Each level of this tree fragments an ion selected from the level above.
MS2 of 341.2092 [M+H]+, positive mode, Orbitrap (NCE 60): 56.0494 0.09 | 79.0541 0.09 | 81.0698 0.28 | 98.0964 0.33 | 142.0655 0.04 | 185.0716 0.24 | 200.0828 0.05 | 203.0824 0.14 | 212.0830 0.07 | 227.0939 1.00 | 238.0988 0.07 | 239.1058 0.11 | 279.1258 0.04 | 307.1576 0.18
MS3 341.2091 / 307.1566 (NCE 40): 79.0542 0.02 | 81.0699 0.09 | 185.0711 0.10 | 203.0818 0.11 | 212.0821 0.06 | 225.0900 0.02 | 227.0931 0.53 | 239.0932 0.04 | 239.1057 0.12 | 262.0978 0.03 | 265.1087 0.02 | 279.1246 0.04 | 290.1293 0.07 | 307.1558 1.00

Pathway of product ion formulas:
C18H25N6O+, minus H6N2 gives C18H19N4O+
{"formula": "C18H24N6O", "class": "Organoheterocyclic compounds > Diazines > Pyrimidines and pyrimidine derivatives", "smiles": "n1cc(C(N)=O)c(Nc2cccc(C)c2)nc1NC1CCCCC1N"}
